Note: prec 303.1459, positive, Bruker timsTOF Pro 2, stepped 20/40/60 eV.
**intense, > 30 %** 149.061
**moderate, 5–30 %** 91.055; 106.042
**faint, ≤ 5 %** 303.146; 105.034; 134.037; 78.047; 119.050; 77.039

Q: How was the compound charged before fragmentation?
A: [M+H]+
Q: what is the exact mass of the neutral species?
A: 302.1379
Q: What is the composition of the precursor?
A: C15H19N4O3+
Q: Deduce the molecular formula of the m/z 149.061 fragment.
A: C9H9O2+
Q: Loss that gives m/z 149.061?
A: C6H10N4O
Q: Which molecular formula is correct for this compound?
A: C15H18N4O3
Q: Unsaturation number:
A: 9
Q: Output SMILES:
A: COc1cc(C)ccc1C(=O)NC1CCOC1c1ncn[nH]1
